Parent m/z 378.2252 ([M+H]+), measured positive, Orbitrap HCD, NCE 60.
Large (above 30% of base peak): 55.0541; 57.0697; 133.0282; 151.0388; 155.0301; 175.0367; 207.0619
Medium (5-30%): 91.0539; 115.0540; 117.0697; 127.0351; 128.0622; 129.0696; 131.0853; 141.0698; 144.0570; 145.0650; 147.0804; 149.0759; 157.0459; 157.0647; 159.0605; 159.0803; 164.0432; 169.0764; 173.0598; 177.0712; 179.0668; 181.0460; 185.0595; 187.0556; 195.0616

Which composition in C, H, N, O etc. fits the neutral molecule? C19H30F3NO3. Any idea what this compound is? Amiselimod. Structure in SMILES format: C(O)C(N)(CO)CCc1ccc(OCCCCCCC)c(C(F)(F)F)c1.
